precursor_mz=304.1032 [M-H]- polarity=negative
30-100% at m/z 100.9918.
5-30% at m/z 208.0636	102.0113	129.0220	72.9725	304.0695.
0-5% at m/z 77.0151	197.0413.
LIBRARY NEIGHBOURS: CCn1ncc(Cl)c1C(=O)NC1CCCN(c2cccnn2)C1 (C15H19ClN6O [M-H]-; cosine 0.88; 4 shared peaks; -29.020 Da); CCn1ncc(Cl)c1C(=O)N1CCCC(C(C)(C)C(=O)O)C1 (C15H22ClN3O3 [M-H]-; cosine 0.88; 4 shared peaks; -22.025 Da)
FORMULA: C13H18ClF2N3O
PRECURSOR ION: C13H17ClF2N3O-
FRAGMENTS: 208.0636 C10H11ClN3-; 129.0220 C5H6ClN2-; 77.0151 C4HN2-
GROUPS: amide, pyrazole, aryl chloride
SMILES: CCn1ncc(Cl)c1C(=O)NC1(C(F)F)CCCCC1
INSTRUMENT: Bruker timsTOF Pro 2
COLLISION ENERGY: 40 eV
CCS: 162.5
